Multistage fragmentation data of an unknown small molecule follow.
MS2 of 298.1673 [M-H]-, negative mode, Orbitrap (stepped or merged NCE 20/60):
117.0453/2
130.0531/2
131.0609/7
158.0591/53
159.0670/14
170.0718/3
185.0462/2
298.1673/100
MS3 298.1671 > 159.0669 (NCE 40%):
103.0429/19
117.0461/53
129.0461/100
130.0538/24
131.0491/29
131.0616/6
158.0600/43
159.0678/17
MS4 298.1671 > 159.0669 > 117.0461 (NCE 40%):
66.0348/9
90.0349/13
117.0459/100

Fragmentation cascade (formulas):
C16H20N5O- -(C8H13NO)-> C8H7N4- -(CH2N2)-> C7H5N2-
Neutral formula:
C16H21N5O
Identify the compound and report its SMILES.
O=C(CCC1CCNCC1)Nc1ccc(-c2ncn[nH]2)cc1
